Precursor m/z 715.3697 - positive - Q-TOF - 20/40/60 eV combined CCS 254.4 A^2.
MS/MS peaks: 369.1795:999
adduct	[2M+Na]+
formula	C19H26N2O4
rdbe	8
